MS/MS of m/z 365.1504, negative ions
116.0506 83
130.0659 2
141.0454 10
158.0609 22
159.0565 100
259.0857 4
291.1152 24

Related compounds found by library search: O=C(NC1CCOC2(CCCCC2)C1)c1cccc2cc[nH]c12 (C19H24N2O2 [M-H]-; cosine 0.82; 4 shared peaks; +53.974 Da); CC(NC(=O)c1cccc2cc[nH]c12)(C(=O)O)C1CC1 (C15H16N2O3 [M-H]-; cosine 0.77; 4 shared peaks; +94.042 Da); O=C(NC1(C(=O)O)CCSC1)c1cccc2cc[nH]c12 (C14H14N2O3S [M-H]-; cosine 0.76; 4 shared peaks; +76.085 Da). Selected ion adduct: [M-H]-. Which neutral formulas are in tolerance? C21H22N2O4 (-0.8 ppm), C14H19F5N6 (-4.0 ppm), C15H28FN2O3PS (+9.4 ppm); 79 CHNOPSFCl formulas within 10 ppm. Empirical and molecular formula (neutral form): C21H22N2O4. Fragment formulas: 291.1152 C18H15N2O2-; 159.0565 C9H7N2O-; 116.0506 C8H6N-. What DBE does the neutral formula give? 12. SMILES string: COC(=O)CC(C)(NC(=O)c1cc2ccccc2[nH]1)c1cccc(OC)c1. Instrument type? Bruker timsTOF Pro 2. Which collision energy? 40 eV. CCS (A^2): 188.2.
